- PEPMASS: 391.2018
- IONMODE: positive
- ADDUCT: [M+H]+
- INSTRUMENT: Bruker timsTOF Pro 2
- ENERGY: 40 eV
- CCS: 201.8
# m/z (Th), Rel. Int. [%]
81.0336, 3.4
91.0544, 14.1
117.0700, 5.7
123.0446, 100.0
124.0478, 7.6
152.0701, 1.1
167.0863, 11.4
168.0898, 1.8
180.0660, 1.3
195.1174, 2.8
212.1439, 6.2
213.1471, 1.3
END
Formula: C24H26N2O3
Fragments: 167.0863 C13H11+, 123.0446 C7H7O2+, 91.0544 C7H7+
Smiles: Cc1cc(C(=O)NCC(=O)NCCC(c2ccccc2)c2ccccc2)c(C)o1
